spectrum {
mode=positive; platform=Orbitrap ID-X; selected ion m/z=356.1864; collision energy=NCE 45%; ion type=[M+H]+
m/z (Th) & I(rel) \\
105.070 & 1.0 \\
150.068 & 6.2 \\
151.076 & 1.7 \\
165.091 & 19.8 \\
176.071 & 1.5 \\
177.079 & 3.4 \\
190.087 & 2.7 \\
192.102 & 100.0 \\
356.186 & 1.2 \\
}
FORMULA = C21H25NO4
SMILES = COc1cc2c(cc1OC)C1Cc3ccc(OC)c(OC)c3CN1CC2
NAME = Rotundine
REPORTED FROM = Corydalis cava, Stephania venosa, Corydalis yanhusuo, Corydalis pallida, among others
